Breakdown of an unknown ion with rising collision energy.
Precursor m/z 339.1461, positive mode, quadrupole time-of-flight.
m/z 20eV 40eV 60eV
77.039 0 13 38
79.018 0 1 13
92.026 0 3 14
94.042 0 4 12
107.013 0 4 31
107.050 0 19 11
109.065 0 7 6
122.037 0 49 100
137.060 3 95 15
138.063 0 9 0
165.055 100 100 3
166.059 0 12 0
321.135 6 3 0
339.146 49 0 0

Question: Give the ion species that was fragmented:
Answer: [M+H]+
Question: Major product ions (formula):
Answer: 165.055 C9H9O3+, 137.060 C8H9O2+, 107.050 C7H7O+, 77.039 C6H5+
Question: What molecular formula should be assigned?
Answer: C18H18N4O3
Question: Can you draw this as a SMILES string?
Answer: n1cn(C)c(-c2ccccc2NC(=O)c2cc(OC)cc(OC)c2)n1
Question: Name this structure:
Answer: 3,5-dimethoxy-N-[2-(4-methyl-4H-1,2,4-triazol-3-yl)phenyl]benzamide
